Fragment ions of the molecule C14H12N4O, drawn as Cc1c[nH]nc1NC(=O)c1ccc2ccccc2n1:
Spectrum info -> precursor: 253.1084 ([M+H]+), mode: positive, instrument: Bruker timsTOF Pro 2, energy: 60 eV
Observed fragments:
{"ms2": [[74.015, 2], [75.023, 11], [77.038, 22, "C6H5+"], [101.039, 53], [102.034, 8], [127.042, 2, "C9H5N+"], [128.050, 100, "C9H6N+"]]}
Ion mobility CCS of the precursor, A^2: 157.5
